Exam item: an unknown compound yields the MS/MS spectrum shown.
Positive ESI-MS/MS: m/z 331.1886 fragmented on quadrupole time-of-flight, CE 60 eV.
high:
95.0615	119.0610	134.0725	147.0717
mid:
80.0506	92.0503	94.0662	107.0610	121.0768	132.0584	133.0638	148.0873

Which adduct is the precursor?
[M+H]+
Elemental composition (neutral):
C16H22N6O2
SMILES:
CCc1nc(CNC2CC(=O)N(C3CC3)C2c2ccnn2C)no1
